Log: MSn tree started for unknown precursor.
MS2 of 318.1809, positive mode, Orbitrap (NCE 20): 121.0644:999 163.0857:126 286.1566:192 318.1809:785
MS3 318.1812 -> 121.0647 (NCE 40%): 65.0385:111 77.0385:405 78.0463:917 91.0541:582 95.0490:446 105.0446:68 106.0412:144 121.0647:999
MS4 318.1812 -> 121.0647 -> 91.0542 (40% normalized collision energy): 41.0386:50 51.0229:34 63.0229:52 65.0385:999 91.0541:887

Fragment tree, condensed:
C17H24N3O3+ -(C9H15N3O2)-> C8H9O+ -(CH2O)-> C7H7+
Q: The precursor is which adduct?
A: [M+H]+
Q: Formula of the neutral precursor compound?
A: C17H23N3O3
Q: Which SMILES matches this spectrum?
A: COCC1(c2nc(Cc3ccc(OC)cc3)no2)CCNCC1
